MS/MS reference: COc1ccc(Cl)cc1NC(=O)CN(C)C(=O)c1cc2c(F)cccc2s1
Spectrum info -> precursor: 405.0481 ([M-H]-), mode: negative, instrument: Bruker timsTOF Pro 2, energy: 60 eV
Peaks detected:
strong (>30%): 151.0027 [C8H4FS-] 167.9860 [C7H3ClNO2-]
medium (5-30%): 132.0092 [C7H2NO2-] 140.9990 142.0065 [C6H5ClNO-] 145.0119 [C9H5S-] 163.0024 [C9H4FS-] 164.0106 165.0180
weak (<5%): 119.0300 154.0068 [C7H5ClNO-] 232.9948
